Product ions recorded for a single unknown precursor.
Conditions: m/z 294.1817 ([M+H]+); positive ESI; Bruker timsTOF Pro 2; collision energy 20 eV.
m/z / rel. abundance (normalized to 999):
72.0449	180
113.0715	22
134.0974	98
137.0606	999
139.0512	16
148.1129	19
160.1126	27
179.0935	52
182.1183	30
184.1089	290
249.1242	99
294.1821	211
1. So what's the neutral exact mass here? 293.1739
2. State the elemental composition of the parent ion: C15H24N3O3+
3. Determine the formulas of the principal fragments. 249.1242 C13H17N2O3+, 184.1089 C8H14N3O2+, 137.0606 C8H9O2+, 134.0974 C9H12N+, 72.0449 C3H6NO+
4. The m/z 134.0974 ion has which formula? C9H12N+
5. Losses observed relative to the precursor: C2H7N (dimethylamine or ethylamine) to 249.1242
6. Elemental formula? C15H23N3O3
7. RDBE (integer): 6
8. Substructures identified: amide, urea, piperazine, furan
9. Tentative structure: CCc1cc(C)c(C(=O)N2CCN(C(=O)N(C)C)CC2)o1
